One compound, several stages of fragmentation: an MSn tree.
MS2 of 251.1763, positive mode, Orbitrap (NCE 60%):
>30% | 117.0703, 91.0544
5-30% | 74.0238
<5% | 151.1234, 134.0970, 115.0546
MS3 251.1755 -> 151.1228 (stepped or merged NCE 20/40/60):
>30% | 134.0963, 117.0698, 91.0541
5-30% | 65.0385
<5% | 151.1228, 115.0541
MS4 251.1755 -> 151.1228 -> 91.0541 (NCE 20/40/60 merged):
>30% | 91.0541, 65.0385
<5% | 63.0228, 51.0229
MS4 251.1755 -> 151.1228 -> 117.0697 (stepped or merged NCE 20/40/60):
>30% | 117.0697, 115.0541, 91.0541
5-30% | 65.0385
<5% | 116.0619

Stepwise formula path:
C14H23N2O2+ -(C5H8O2)-> C9H15N2+ -(C2H8N2)-> C7H7+
C14H23N2O2+ -(C5H8O2)-> C9H15N2+ -(H6N2)-> C9H9+
Selected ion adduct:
[M+H]+
Composition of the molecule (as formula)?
C14H22N2O2
Annotated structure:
CC(C)(C)OC(=O)NCC(N)Cc1ccccc1
